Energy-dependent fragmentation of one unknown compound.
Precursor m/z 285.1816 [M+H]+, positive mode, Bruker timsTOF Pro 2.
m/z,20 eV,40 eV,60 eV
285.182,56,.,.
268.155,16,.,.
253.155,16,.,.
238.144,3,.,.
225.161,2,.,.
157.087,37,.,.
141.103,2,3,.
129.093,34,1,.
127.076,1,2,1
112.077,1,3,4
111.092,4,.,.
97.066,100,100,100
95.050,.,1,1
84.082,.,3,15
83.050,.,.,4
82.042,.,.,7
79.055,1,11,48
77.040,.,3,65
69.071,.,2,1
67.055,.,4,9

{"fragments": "268.155 C14H22NO4+; 253.155 C13H21N2O3+; 157.087 C8H13O3+; 129.093 C7H13O2+; 97.066 C6H9O+; 84.082 C5H10N+; 79.055 C6H7+; 77.040 C6H5+", "formula": "C14H24N2O4", "smiles": "COCC1(C(=O)N2CCCC(C(N)=O)C2)CCOCC1"}
